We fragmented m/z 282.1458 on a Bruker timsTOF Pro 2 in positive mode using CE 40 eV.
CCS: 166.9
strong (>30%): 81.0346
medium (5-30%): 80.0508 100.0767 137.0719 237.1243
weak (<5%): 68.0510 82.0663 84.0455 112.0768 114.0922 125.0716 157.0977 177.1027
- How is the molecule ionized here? [M+H]+
- Which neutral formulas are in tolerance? C13H19N3O4 (+3.4 ppm), C11H21F2N3OS (+4.2 ppm), C11H16FN7O (-5.4 ppm), C10H23N3O4S (-8.5 ppm), C13H22ClF2NO (+9.7 ppm); 17 CHNOPSFCl formulas within 10 ppm
- Formula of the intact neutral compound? C13H19N3O4
- Which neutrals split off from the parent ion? CH3NO (formamide (or NH3 + CO)) to 237.1243
- Which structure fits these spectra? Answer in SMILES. COC1CC(C(N)=O)N(CC(=O)NCc2ccco2)C1
- Name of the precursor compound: (2S,4S)-1-({[(furan-2-yl)methyl]carbamoyl}methyl)-4-methoxypyrrolidine-2-carboxamide
